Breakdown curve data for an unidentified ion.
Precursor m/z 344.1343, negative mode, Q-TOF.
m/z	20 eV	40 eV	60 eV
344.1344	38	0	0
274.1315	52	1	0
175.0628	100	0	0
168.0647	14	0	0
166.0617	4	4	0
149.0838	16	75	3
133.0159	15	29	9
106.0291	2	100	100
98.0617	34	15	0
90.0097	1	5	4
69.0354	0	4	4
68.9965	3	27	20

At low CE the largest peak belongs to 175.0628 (C8H7N4O-); by high CE, 106.0291 (C6H4NO-) is largest.
Question: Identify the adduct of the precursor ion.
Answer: [M-H]-
Question: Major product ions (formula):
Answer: 274.1315 C13H16N5O2-; 175.0628 C8H7N4O-; 168.0647 C6H9F3NO-; 149.0838 C7H9N4-; 133.0159 C5HN4O-; 106.0291 C6H4NO-; 98.0617 C5H8NO-; 68.9965 CF3-
Question: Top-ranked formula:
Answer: C14H18F3N5O2
Question: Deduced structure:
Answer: CC(C)n1cc(C#N)c(NC(=O)N2CCC(O)(C(F)(F)F)CC2)n1
